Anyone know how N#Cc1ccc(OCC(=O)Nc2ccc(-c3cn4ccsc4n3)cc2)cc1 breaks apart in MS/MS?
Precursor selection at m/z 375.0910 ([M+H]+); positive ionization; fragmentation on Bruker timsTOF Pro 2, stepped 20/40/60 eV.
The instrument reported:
Intense [> 30 %]: 215.052	256.054	375.092. Moderate [5–30 %]: 188.041	213.048	214.054	228.059	258.052. Faint [≤ 5 %]: 187.035	200.037	201.048	217.049	229.055.
Collision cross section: 181.1
